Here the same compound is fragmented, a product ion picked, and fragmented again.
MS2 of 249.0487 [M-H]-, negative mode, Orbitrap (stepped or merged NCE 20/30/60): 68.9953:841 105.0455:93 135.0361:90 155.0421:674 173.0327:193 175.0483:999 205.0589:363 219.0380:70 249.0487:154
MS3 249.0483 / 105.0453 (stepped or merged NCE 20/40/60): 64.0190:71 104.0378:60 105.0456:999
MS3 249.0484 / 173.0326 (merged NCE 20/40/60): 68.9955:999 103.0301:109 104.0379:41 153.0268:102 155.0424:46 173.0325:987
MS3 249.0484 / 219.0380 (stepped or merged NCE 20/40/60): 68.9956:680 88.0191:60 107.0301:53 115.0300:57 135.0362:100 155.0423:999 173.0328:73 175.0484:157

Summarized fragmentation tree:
C9H8F3N2O3-, minus C3H3F3O3 gives C6H5N2-
C9H8F3N2O3-, minus C2H4O3 gives C7H4F3N2-
C9H8F3N2O3-, minus CH2O gives C8H6F3N2O2-
{"formula": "C9H9F3N2O3", "smiles": "O=C(O)Cn1nc(C(F)(F)F)c2c1CCOC2"}
